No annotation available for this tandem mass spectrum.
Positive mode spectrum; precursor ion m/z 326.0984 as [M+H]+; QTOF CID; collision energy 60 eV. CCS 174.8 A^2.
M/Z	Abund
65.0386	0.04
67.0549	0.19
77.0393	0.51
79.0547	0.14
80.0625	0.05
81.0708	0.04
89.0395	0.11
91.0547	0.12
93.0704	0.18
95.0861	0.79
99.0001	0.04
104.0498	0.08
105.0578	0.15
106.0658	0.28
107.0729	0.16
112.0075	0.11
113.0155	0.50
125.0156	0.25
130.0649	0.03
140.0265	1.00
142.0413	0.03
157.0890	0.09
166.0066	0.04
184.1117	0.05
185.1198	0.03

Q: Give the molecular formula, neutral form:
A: C16H20ClNO2S
Q: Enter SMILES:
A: C1CC=C(CC(=O)Nc2ccc(Cl)c(CS(C)=O)c2)CC1
